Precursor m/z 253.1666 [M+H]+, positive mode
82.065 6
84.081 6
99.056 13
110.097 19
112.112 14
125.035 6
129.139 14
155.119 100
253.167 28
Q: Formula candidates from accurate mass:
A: C12H20N4O2 (+2.8 ppm), C10H25N2O3P (-3.8 ppm), C11H25ClN2O2 (-4.5 ppm), C7H21ClN8 (+6.2 ppm), C11H24O6 (+8.1 ppm); 6 CHNOPSFCl formulas within 10 ppm
Q: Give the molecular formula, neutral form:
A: C12H20N4O2
Q: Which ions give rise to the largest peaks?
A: 155.119 C8H15N2O+, 129.139 C7H17N2+, 125.035 C5H5N2O2+, 112.112 C7H14N+, 110.097 C7H12N+, 99.056 C4H7N2O+, 84.081 C5H10N+, 82.065 C5H8N+
Q: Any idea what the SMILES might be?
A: CCN1CCC(CNC(=O)Nc2cc(C)on2)C1
Q: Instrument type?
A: Bruker timsTOF Pro 2
Q: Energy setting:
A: 20/40/60 eV combined
Q: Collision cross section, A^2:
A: 156.5
